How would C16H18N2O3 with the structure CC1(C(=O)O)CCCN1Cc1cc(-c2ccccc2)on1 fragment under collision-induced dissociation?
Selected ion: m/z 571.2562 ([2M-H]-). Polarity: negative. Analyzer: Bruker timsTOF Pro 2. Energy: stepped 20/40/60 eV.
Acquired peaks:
102.034 <109>  144.046 <999>  144.052 <361>  241.133 <34>  285.124 <937>
CCS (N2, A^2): 229.4
